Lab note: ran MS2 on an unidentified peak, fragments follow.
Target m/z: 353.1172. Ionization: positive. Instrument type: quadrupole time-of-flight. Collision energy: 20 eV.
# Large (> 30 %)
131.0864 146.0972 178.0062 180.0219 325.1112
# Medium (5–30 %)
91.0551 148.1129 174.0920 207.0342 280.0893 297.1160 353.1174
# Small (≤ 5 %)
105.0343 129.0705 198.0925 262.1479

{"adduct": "[M+H]+", "formula": "C19H17ClN4O", "groups": "amide, benzene ring, pyrrolidine, aryl chloride", "name": "1-(3-chlorophenyl)-4-(3-phenylpyrrolidine-1-carbonyl)-1H-1,2,3-triazole", "smiles": "O=C(c1cn(-c2cccc(Cl)c2)nn1)N1CCC(c2ccccc2)C1"}
